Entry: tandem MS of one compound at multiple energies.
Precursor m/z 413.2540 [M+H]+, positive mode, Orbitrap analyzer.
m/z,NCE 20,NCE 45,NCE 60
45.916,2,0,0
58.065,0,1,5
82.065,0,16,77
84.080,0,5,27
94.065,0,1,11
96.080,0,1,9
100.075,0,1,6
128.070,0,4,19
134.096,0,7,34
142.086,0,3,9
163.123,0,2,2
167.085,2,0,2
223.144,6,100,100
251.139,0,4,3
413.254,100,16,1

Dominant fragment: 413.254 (C23H33N4O3+) at low energy, 223.144 (C12H19N2O2+) at high energy.
Interpreted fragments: 223.144 C12H19N2O2+; 134.096 C9H12N+; 128.070 C6H10NO2+; 94.065 C6H8N+; 84.080 C5H10N+; 82.065 C5H8N+. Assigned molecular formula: C23H32N4O3. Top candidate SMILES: CN1CC2(CC3CCC(C2)N3CC(=O)N2CCN(c3ccccc3)CC2)OCC1=O.
